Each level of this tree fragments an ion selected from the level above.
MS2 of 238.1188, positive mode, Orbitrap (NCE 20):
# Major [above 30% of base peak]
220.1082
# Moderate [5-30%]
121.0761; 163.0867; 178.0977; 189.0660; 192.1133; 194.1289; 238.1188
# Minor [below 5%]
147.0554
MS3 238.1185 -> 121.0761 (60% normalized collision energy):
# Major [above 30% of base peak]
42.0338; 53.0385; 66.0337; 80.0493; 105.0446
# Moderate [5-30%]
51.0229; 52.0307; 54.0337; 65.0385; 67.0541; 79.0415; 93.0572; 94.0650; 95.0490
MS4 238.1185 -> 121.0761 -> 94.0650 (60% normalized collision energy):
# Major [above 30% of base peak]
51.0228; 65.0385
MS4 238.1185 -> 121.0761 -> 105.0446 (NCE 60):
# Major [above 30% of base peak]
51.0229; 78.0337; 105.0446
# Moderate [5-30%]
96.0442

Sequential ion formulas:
C11H16N3O3+ -(C4H7NO3)-> C7H9N2+ -(CHN)-> C6H8N+
C11H16N3O3+ -(C4H7NO3)-> C7H9N2+ -(CH4)-> C6H5N2+
The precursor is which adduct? [M+H]+. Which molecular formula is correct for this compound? C11H15N3O3. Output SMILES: CN1C(=O)CCC(C(=O)O)C1c1cnn(C)c1.
